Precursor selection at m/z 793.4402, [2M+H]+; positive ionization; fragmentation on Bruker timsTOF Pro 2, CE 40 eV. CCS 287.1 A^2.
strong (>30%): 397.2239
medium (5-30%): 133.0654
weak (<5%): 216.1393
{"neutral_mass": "396.2161", "formula": "C22H28N4O3", "rdbe": "11", "smiles": "Cc1ccc(C(=O)N2CCCC(n3ncc(N4CCOCC4)cc3=O)C2)c(C)c1", "name": "2-[1-(2,4-dimethylbenzoyl)piperidin-3-yl]-5-(morpholin-4-yl)-2,3-dihydropyridazin-3-one"}
